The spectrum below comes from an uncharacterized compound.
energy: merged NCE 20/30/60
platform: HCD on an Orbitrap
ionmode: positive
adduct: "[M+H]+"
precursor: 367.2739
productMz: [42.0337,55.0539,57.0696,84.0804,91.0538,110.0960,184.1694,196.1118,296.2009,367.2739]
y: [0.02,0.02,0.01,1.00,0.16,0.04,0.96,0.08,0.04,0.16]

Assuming [M+H]+, subtracting the adduct gives 367.2739 - 1.0073 = 366.2666 Da for the neutral.
With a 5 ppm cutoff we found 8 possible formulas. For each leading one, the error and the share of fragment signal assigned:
C14H32F2N8O -0.2 ppm, 88%
C16H38N4O3S +0.4 ppm, 86%
C24H34N2O -1.3 ppm, 100%
C17H31FN8 +2.9 ppm, 54%
C21H35FN2O2 -4.5 ppm, 95%
Assigned: C24H34N2O; ppm error -1.3; rings + double bonds 9.
Major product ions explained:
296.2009 C20H26NO+, loss of pyrrolidine (C4H9N)
196.1118 C14H14N+, loss of C10H21NO
184.1694 C11H22NO+, loss of C13H13N
91.0538 C7H7+, loss of C17H28N2O; benzyl/tropylium
84.0804 C5H10N+, loss of C19H25NO
Interpreted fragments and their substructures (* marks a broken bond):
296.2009 *C(COCC(C)C)CN(Cc1ccccc1)c1ccccc1
196.1118 *CN(Cc1ccccc1)c1ccccc1
184.1694 *CC(COCC(C)C)N1CCCC1
91.0538 *Cc1ccccc1
Compound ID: bepridil; molecular formula C24H34N2O; SMILES c1ccc(CN(CC(COCC(C)C)N2CCCC2)c2ccccc2)cc1
